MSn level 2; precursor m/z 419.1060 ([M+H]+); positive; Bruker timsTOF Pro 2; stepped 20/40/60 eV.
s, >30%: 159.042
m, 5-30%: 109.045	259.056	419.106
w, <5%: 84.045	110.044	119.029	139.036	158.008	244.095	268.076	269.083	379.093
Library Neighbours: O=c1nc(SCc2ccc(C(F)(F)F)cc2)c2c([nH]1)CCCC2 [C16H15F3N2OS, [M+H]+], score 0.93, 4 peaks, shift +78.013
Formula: C18H18F4N2O3S
Smiles: O=S(=O)(c1cc(NCc2ccccc2C(F)(F)F)ccc1F)N1CCOCC1
Name: 4-fluoro-3-(morpholine-4-sulfonyl)-N-{[2-(trifluoromethyl)phenyl]methyl}aniline
